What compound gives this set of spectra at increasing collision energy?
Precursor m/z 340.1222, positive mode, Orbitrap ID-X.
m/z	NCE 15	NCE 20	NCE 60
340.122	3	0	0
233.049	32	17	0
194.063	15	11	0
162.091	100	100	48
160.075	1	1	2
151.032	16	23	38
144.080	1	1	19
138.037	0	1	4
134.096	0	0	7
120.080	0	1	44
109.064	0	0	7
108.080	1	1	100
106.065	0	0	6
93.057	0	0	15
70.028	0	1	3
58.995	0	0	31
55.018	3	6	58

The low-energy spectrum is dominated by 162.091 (C10H12NO+), the high-energy spectrum by 108.080 (C7H10N+).
Question: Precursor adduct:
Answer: [M+H]+
Question: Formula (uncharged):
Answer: C17H17N5OS
Question: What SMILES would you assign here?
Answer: Cc1cccc(NC(=O)CCSc2nnnn2-c2ccccc2)c1
Question: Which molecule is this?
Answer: N-(3-methylphenyl)-3-[(1-phenyl-1H-tetraazol-5-yl)sulfanyl]propanamide
